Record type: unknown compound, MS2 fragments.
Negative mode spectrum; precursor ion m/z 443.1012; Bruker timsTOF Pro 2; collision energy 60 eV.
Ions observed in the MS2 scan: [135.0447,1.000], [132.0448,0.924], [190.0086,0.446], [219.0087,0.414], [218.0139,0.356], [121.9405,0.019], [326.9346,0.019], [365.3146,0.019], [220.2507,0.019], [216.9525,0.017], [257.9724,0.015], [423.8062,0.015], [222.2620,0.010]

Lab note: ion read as [M+HCOO]-, so M = 443.1012 - 44.9982 = 398.1030 Da.
Mass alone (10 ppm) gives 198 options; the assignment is C21H19ClN2O4, error -0.8 ppm, RDBE 13.
Explaining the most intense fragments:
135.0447 C8H7O2-, loss of C14H13ClN2O4
132.0448 C8H6NO-, loss of C14H14ClNO5
Assigned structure C1C(c2cccc(O)c2)OCCN1C(=O)Cc1coc(-c2ccc(Cl)cc2)n1; molecular formula C21H19ClN2O4.
